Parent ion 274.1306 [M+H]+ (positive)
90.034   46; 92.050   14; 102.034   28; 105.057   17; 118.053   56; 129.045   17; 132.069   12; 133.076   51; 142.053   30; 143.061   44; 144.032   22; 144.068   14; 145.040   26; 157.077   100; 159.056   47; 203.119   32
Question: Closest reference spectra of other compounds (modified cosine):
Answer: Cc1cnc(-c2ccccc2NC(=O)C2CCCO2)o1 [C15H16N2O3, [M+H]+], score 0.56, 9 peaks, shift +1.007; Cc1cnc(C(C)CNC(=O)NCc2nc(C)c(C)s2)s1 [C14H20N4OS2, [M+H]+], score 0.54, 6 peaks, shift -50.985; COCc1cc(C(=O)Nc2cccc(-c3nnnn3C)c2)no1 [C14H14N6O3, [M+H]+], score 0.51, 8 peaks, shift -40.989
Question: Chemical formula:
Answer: C13H15N5O2
Question: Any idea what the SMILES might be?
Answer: Cn1nnnc1-c1cccc(NC(=O)C2CCCO2)c1
Question: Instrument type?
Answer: Bruker timsTOF Pro 2
Question: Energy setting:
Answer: 60 eV
Question: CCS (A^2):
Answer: 165.1
